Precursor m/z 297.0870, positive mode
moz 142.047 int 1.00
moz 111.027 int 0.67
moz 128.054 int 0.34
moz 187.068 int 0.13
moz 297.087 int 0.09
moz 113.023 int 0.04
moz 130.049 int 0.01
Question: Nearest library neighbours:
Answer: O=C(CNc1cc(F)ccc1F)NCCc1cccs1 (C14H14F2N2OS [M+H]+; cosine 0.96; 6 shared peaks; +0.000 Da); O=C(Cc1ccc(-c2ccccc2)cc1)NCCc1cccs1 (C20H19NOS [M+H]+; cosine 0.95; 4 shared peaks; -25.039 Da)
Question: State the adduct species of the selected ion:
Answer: [M+H]+
Question: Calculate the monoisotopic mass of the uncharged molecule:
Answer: 296.0795
Question: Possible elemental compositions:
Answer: C14H14F2N2OS (+0.8 ppm), C10H21N2O2PS2 (+5.1 ppm), C12H18ClFO5 (-10.0 ppm); 51 CHNOPSFCl formulas within 10 ppm
Question: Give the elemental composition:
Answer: C14H14F2N2OS
Question: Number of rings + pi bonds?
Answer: 8
Question: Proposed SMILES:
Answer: O=C(CNc1cc(F)cc(F)c1)NCCc1cccs1
Question: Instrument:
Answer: Bruker timsTOF Pro 2
Question: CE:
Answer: 20 eV
Question: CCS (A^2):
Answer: 166.6
